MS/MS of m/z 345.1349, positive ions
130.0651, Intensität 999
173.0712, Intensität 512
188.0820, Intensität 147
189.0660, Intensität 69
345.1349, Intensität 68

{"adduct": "[M+H]+", "neutral_mass": "344.1273", "candidate_formulas": "C9H21FN6O5S (-0.6 ppm), C20H16N4O2 (+0.9 ppm), C12H26ClN2O5P (+2.4 ppm), C19H21ClN2O2 (-4.5 ppm); 38 CHNOPSFCl formulas within 5 ppm", "formula": "C20H16N4O2", "fragments": "188.0820 C10H10N3O+, 130.0651 C9H8N+", "groups": "benzene ring; indole", "smiles": "C(c1nc(-c2ccc3oc(CC)nc3c2)no1)c1c[nH]c2ccccc12", "name": "2-ETHYL-5-{5-[(1H-INDOL-3-YL)METHYL]-1,2,4-OXADIAZOL-3-YL}-1,3-BENZOXAZOLE", "instrument": "Orbitrap ID-X", "collision_energy": "NCE 45%"}
